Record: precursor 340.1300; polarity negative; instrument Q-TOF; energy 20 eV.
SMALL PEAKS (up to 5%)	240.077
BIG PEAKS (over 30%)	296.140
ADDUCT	[M-H]-
NEUTRAL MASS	341.1376
FORMULA	C18H19N3O4
FRAGMENTS	296.140 C17H18N3O2-
NEUTRAL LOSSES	CO2 (carbon dioxide) to 296.140
RDBE	11
SMILES	CC(C)(C)n1ncc(C(=O)Nc2ccc3oc(C(=O)O)cc3c2)c1C
